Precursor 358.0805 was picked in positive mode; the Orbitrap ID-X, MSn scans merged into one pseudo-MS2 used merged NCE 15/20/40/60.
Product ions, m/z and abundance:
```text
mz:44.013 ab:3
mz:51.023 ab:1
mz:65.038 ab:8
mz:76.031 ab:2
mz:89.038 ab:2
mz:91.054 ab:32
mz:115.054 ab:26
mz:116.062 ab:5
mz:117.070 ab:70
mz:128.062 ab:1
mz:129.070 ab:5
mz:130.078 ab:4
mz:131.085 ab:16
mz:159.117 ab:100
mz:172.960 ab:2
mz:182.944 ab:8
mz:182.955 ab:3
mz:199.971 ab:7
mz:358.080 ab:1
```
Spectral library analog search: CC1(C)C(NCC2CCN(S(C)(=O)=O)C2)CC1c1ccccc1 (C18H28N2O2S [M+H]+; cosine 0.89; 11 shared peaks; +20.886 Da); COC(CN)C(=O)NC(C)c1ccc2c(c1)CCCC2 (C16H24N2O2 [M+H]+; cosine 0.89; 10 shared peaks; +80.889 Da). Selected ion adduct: [M+H]+. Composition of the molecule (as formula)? C19H20BrNO. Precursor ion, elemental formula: C19H21BrNO+. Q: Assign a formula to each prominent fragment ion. 199.971 C7H7BrNO+, 182.944 C7H4BrO+, 159.117 C12H15+, 131.085 C10H11+, 129.070 C10H9+, 117.070 C9H9+, 115.054 C9H7+, 91.054 C7H7+. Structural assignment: C1CCCc2ccc(C(C)NC(=O)c3ccc(Br)cc3)cc21.
